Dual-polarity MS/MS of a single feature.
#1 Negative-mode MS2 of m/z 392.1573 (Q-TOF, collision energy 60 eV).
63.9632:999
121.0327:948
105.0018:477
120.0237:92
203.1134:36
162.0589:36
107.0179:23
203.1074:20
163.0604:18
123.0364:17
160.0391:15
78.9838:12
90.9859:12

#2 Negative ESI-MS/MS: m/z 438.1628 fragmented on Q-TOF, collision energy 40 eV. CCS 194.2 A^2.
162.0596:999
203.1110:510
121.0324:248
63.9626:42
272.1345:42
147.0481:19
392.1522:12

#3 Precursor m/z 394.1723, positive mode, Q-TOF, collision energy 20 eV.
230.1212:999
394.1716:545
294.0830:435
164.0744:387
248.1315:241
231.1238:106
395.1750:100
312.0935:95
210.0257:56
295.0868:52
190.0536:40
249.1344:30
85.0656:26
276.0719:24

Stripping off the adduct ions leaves 393.1646 from 392.1573 as [M-H]-; 393.1646 from 438.1628 as [M+HCOO]-; 393.1650 from 394.1723 as [M+H]+.
Formula: C17H31NO5S2
Fragments: from the [M-H]- precursor, 203.1134 C10H19O2S-, 121.0327 C4H9O2S-, 120.0237 C4H8O2S-, 105.0018 C3H5O2S-, 63.9632 O2S-
Smiles: CC(C)C(C(=O)N1CCC(C)S(=O)(=O)CC1)S(=O)(=O)C1CCCCC1
